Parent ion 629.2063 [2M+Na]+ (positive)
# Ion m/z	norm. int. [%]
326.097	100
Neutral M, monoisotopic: 303.1082. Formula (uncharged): C14H16F3NO3. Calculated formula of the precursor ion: C28H32F6N2NaO6+. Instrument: Bruker timsTOF Pro 2. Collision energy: stepped 20/40/60 eV. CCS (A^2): 239.4.
